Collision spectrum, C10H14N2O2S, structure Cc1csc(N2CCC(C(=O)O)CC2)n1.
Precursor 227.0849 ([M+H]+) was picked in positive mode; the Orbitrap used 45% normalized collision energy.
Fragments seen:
| Ion m/z | rel_int | Ion |
| ---: | ---: | ---: |
| 55.054 | 4 | C4H7+ |
| 67.054 | 3 | C5H7+ |
| 73.010 | 3 |  |
| 100.021 | 3 | C4H6NS+ |
| 115.032 | 3 | C4H7N2S+ |
| 116.016 | 6 |  |
| 127.032 | 100 | C5H7N2S+ |
| 153.048 | 28 | C7H9N2S+ |
| 179.063 | 4 | C9H11N2S+ |
| 180.071 | 4 | C9H12N2S+ |
| 181.079 | 38 | C9H13N2S+ |
| 191.063 | 6 | C10H11N2S+ |
| 209.074 | 14 | C10H13N2OS+ |
| 227.084 | 9 | C10H15N2O2S+ |
